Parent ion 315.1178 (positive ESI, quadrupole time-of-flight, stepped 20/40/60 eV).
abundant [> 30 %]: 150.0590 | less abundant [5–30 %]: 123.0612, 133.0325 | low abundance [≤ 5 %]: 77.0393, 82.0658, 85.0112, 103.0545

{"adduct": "[M+H]+", "formula": "C14H19FN2O3S", "smiles": "Cc1ccc(CNC(=O)NCC2CCCS2(=O)=O)cc1F", "name": "3-[(1,1-dioxo-1lambda6-thiolan-2-yl)methyl]-1-[(3-fluoro-4-methylphenyl)methyl]urea"}
